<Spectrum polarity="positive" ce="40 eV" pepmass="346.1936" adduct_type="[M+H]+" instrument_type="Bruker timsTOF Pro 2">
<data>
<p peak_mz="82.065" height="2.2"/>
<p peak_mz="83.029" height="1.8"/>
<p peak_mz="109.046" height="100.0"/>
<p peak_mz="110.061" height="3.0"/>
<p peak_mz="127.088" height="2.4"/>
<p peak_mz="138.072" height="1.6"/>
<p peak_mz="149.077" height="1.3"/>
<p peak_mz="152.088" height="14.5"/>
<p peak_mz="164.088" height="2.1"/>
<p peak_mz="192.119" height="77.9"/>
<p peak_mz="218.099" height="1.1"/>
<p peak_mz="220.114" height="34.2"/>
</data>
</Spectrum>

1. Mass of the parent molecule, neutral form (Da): 345.1853
2. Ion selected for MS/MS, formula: C19H25FN3O2+
3. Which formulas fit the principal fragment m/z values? 220.114 C13H15FNO+, 192.119 C12H15FN+, 152.088 C9H11FN+, 109.046 C7H6F+
4. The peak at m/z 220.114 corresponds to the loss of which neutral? C6H10N2O
5. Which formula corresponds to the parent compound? C19H24FN3O2
6. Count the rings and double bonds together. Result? 9
7. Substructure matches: amide; tertiary amine; benzene ring; piperidine; aryl fluoride
8. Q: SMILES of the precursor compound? Cc1cc(CN(C)C(=O)C2CCCN(Cc3cccc(F)c3)C2)no1
9. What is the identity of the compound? 1-[(3-fluorophenyl)methyl]-N-methyl-N-[(5-methyl-1,2-oxazol-3-yl)methyl]piperidine-3-carboxamide
